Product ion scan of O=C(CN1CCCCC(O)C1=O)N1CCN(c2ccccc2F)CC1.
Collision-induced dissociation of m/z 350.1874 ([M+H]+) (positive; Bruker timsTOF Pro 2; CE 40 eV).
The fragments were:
70.065	4 <C4H8N+>
85.065	9 <C5H9O+>
114.092	100 <C6H12NO+>
142.087	64 <C7H12NO2+>
170.082	19 <C8H12NO3+>
181.114	6 <C10H14FN2+>
Ion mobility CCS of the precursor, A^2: 173.6
